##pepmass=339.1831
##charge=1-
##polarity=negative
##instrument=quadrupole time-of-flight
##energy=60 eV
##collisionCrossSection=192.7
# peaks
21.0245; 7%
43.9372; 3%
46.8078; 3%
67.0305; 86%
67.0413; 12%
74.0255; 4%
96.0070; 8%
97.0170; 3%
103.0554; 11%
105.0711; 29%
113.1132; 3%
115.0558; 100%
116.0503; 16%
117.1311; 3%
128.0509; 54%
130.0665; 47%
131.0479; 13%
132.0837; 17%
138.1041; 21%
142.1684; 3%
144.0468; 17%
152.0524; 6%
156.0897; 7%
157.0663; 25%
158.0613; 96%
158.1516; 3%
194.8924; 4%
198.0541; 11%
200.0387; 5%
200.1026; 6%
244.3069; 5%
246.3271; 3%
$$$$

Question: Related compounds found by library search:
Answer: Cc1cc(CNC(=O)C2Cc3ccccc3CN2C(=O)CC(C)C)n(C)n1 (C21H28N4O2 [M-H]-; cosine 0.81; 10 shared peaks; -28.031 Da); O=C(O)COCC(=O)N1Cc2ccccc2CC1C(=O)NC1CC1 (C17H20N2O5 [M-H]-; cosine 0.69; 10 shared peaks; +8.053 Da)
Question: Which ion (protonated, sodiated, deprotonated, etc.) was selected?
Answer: [M-H]-
Question: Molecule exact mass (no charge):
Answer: 340.1899
Question: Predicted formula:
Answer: C19H24N4O2
Question: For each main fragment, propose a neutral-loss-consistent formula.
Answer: 158.0613 C10H8NO-, 157.0663 C11H9O-, 138.1041 C7H12N3-, 130.0665 C9H8N-, 128.0509 C9H6N-, 115.0558 C9H7-, 105.0711 C8H9-, 67.0305 C3H3N2-
Question: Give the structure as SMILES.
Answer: CC(=O)N1Cc2ccccc2CC1C(=O)NCC(C)Cn1cccn1
